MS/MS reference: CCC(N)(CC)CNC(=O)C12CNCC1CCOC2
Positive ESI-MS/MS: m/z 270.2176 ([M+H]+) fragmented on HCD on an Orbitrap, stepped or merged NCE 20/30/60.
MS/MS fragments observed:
strong (>30%): 253.1911 [C14H25N2O2+] 252.2070 [C14H26N3O+] 270.2178 [C14H28N3O2+] 154.0861 [C8H12NO2+] 97.0645 [C6H9O+]
medium (5-30%): 126.0912 [C7H12NO+] 82.0649 [C5H8N+] 67.0539 [C5H7+] 171.1129 [C8H15N2O2+] 55.0540 [C4H7+] 79.0539 [C6H7+] 125.0596 [C7H9O2+] 112.1120 [C7H14N+] 68.0492 [C4H6N+] 235.1806 [C14H23N2O+] 100.1119 [C6H14N+]
